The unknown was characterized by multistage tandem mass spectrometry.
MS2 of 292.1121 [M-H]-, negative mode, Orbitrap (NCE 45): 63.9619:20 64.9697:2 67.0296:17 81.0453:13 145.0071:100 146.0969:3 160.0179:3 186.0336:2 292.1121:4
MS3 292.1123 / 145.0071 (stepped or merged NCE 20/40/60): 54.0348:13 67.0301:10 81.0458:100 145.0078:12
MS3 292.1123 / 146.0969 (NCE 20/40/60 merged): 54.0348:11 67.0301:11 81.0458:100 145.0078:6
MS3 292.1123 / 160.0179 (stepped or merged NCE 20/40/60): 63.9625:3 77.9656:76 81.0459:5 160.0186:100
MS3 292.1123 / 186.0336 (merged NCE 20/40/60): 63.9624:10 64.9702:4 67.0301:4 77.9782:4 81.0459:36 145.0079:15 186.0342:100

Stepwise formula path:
C14H18N3O2S-, minus C10H13N gives C4H5N2O2S-
C14H18N3O2S-, minus C4H6N2O2S gives C10H12N-
C14H18N3O2S-, minus C10H12 gives C4H6N3O2S-
C14H18N3O2S-, minus C8H10 gives C6H8N3O2S-
1. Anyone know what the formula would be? C14H19N3O2S
2. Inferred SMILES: c1(C(C)NS(=O)(=O)c2cn(C)cn2)cc(C)cc(C)c1
